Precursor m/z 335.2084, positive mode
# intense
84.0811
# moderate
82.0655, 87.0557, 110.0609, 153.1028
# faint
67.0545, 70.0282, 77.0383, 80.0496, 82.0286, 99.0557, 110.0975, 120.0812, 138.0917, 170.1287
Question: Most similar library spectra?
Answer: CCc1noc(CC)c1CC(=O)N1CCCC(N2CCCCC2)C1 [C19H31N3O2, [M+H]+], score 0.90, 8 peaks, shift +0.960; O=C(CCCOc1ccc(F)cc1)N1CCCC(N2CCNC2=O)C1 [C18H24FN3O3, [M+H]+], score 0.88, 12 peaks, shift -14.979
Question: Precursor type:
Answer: [M+H]+
Question: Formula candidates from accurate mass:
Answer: C14H27FN4O4 (-1.5 ppm), C17H26N4O3 (+1.9 ppm), C17H31FO3S (+10.0 ppm); 21 CHNOPSFCl formulas within 10 ppm
Question: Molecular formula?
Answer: C17H26N4O3
Question: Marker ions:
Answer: 84.0811 = tetrahydropyridinium (piperidine type)
Question: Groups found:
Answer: amide; urea; piperidine
Question: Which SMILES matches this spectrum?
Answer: CCc1noc(CC)c1CC(=O)N1CCCC(N2CCNC2=O)C1
Question: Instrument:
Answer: Bruker timsTOF Pro 2
Question: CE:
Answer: 60 eV
Question: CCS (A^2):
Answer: 175.9
